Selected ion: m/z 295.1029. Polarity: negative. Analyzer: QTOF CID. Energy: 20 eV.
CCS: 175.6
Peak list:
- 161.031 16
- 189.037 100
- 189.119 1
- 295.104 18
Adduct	[M-H]-
Candidate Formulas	C12H19ClF2N2O2 (-0.5 ppm), C13H17FN4OS (-1.8 ppm), C16H16N4S (+2.1 ppm), C12H22ClFN2OS (-8.0 ppm), C13H20N4S2 (-9.3 ppm); 32 CHNOPSFCl formulas within 10 ppm
Formula	C16H16N4S
Groups	thioether; benzene ring; pyridine
Smiles	Cc1ccc(-c2nnc(SC(C)c3cccnc3)[nH]2)cc1
